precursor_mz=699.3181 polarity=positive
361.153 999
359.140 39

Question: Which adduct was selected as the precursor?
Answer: [2M+Na]+
Question: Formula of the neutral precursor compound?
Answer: C17H23FN2O4
Question: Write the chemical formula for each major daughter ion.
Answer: 361.153 C17H23FN2NaO4+
Question: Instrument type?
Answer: Bruker timsTOF Pro 2
Question: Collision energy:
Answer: 40 eV
Question: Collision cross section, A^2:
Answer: 244.8
